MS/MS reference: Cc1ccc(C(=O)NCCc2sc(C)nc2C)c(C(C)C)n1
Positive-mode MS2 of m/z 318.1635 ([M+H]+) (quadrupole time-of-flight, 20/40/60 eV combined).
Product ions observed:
strong (>30%): 120.081 162.092 318.164
medium (5-30%): 107.073 134.097 135.104 140.053 144.081
